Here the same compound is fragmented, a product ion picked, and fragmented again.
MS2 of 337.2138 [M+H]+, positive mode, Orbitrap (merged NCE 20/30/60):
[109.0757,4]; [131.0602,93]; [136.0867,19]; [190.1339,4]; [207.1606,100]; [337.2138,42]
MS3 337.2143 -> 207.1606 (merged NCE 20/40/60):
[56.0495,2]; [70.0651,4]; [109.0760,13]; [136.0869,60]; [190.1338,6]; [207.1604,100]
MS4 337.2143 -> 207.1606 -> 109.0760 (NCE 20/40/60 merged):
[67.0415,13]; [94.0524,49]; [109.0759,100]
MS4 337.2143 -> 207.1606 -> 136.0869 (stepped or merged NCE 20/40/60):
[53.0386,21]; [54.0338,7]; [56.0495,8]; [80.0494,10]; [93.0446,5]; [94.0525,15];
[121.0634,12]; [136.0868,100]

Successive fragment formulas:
C19H25N6+ -(C8H6N2)-> C11H19N4+ -(C5H10N2)-> C6H9N2+
C19H25N6+ -(C8H6N2)-> C11H19N4+ -(C4H9N)-> C7H10N3+
Chemical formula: C19H24N6
Identify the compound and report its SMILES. CCc1cc(N2CCC(NCc3ccc4nc[nH]c4c3)CC2)ncn1
